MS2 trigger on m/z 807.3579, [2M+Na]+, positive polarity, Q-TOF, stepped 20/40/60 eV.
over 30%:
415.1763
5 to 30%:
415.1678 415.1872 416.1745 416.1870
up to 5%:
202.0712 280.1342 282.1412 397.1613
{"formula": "C22H24N4O3", "groups": "amide, benzene ring, pyridine, morpholine, pyrazole", "smiles": "Cc1cc(=O)c(C(=O)N2CCOCC2c2c(C)nn(-c3ccccc3)c2C)c[nH]1", "name": "5-[3-(3,5-dimethyl-1-phenyl-1H-pyrazol-4-yl)morpholine-4-carbonyl]-2-methyl-1,4-dihydropyridin-4-one"}
